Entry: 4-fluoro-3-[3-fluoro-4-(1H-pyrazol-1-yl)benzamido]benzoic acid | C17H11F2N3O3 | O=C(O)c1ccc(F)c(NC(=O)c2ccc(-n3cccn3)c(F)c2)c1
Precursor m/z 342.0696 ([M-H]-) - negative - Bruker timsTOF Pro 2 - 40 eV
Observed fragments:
peakList = [
    (118.030, 76),
    (162.019, 45),
    (166.041, 59),
    (231.057, 40),
    (234.019, 44),
    (251.063, 32),
    (258.068, 36),
    (275.047, 33),
    (277.065, 30),
    (278.074, 60),
    (295.054, 100),
    (302.058, 66)
]
CCS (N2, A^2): 177.7
